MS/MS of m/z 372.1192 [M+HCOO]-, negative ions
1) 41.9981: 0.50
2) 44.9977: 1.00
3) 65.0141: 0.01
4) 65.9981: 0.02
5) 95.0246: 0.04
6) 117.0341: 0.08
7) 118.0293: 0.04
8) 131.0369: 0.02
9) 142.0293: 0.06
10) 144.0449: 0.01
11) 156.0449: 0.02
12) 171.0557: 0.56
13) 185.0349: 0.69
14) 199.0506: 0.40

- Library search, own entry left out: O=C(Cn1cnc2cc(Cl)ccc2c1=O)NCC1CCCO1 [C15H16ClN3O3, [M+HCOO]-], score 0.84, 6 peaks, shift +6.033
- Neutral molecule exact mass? 327.1219
- Which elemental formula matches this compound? C17H17N3O4
- Major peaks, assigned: 199.0506 C11H7N2O2-, 185.0349 C10H5N2O2-, 171.0557 C10H7N2O-, 41.9981 CNO-
- For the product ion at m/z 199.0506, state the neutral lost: C7H11NO4
- Predicted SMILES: O=C(Cn1cnc2c(oc3ccccc32)c1=O)NC1CCOCC1
- Which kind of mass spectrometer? Orbitrap ID-X
- Which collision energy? NCE 60
